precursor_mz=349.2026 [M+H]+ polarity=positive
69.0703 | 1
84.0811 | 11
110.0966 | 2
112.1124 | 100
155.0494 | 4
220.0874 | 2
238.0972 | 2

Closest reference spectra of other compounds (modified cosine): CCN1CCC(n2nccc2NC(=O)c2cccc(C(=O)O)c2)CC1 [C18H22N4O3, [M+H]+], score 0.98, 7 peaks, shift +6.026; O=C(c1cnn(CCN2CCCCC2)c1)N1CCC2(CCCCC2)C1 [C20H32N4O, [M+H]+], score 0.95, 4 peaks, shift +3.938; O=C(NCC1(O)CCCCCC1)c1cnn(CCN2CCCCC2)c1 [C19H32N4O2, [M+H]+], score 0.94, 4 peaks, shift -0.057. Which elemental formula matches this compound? C21H24N4O. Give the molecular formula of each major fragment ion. 155.0494 C11H7O+, 112.1124 C7H14N+, 84.0811 C5H10N+. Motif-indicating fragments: 84.0811 = tetrahydropyridinium (piperidine type). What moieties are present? amide; tertiary amine; benzene ring; piperidine; pyrazole. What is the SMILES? c1(NC(=O)c2ccc3ccccc3c2)ccnn1C1CCN(CC)CC1. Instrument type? Bruker timsTOF Pro 2. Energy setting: 40 eV. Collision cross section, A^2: 191.8.
